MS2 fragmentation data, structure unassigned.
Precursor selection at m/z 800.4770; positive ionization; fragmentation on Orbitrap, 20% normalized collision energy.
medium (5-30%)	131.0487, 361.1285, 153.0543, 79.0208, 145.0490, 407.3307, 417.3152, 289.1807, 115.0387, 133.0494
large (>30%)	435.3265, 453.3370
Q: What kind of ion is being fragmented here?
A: [M+NH4]+
Q: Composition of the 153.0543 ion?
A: C8H9O3+
Q: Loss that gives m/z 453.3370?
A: C11H25NO11
Q: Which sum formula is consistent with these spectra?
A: C41H66O14
Q: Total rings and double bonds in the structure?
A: 9
Q: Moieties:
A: carboxylic acid; alcohol; glycoside; steroid-type tetracycle
Q: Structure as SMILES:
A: CC(=CCCC(C)C1CC(O)C2(C)C3CCC4C(C)(C)C(OC5OCC(O)C(O)C5OC5OC(CO)C(O)C(O)C5O)CCC45CC35CC(O)C12C)C(=O)O
